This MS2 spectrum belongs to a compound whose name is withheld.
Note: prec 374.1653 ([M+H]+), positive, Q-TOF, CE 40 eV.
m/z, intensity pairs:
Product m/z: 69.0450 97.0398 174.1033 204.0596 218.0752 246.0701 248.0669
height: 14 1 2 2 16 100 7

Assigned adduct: [M+H]+. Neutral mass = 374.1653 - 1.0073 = 373.1580 Da.
Candidates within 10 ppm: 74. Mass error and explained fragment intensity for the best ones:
C16H17F2N9 +1.4 ppm, 95%
C13H18F3N9O -1.7 ppm, 95%
C12H22F3N5O5 +1.9 ppm, 95%
C18H23N5O2S +2.1 ppm, 100%
C14H23N5O7 -4.6 ppm, 95%
Since C18H23N5O2S explains more fragment intensity than any rival, it was chosen (+2.1 ppm, RDBE 10).
Taking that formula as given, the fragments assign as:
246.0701 C12H12N3OS+, loss of C6H12N2O
218.0752 C11H12N3S+, loss of C7H12N2O2
69.0450 C3H5N2+, loss of C15H19N3O2S
Fragment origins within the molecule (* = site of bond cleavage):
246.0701 *C(=O)CSc1nnc(C)n1-c1ccc(C)cc1
218.0752 *CSc1nnc(C)n1-c1ccc(C)cc1
Candidate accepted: CC(=O)N1CCN(C(=O)CSc2nnc(C)n2-c2ccc(C)cc2)CC1, C18H23N5O2S.
